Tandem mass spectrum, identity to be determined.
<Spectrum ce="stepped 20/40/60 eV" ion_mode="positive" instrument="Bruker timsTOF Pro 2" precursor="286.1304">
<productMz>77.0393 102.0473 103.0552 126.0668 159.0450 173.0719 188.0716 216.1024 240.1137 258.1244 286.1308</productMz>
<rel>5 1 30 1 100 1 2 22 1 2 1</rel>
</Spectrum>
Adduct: [M+H]+
Neutral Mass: 285.1226
Precursor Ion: C14H16N5O2+
Fragments: 216.1024 C13H14NO2+, 159.0450 C10H7O2+, 103.0552 C8H7+, 77.0393 C6H5+
Diagnostic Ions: 77.0393 = phenyl
Formula: C14H15N5O2
Rdbe: 10
Groups: amide; benzene ring; furan
Smiles: Cc1cccc2cc(C(=O)NCCCc3nn[nH]n3)oc12
